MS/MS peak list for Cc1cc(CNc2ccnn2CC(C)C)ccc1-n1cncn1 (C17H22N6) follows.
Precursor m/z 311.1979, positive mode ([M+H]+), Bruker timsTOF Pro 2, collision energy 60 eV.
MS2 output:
118.066 100 C8H8N+
91.055 78 C7H7+
117.058 72 C8H7N+
96.056 22 C4H6N3+
116.050 14 C8H6N+
145.077 13
172.087 4 C10H10N3+
89.039 4 C7H5+
102.034 4
131.061 4
90.047 4 C7H6+
CCS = 182.6
